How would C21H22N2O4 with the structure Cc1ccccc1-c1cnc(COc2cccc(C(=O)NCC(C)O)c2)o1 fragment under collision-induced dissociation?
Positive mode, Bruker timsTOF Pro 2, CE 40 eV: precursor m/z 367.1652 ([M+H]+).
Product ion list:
91.0552 5% [C7H7+] | 115.0550 10% | 117.0706 100% | 119.0499 7% [C8H7O+] | 172.0763 71% [C11H10NO+] | 236.1080 3% [C16H14NO+] | 264.1023 3% [C17H14NO2+] | 292.0977 6% [C18H14NO3+]
